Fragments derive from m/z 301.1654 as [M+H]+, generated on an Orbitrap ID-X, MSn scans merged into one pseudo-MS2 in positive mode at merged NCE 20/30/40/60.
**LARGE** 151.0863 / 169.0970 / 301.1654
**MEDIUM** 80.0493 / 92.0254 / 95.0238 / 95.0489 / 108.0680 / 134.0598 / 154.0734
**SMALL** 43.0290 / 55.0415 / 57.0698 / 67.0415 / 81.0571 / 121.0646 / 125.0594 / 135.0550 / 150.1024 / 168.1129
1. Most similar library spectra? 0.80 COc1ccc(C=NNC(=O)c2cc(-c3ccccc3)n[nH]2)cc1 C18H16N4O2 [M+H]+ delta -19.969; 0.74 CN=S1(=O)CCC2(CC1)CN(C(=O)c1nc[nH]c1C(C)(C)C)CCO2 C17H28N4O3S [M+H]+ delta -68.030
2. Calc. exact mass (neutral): 300.1586
3. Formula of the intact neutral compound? C16H20N4O2
4. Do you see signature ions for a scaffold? 57.0698 = butyl cation
5. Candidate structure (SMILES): COc1ccc(C=NNC(=O)c2cc(C(C)(C)C)[nH]n2)cc1
